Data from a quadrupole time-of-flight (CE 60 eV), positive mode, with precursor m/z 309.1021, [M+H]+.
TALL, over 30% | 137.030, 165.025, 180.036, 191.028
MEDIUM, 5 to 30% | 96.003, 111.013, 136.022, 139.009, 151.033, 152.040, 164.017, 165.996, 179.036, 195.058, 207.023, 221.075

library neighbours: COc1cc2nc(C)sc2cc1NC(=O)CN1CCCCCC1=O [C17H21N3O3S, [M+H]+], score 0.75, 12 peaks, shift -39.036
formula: C13H16N4O3S
groups: amide; methoxy; urea; benzene ring; thiazole
smiles: NC(=O)NC(C)C(=O)Nc1cc2sc(C)nc2cc1OC
